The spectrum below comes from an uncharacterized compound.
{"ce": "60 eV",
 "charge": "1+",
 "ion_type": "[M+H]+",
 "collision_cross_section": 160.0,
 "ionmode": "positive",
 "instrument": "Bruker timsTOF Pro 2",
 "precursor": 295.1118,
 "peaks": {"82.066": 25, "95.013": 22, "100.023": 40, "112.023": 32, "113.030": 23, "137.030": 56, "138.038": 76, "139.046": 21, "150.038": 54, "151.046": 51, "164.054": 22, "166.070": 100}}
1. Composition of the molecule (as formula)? C14H18N2O3S
2. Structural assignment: Cc1csc(C2CCN(C(=O)C3(C(=O)O)CC3)CC2)n1
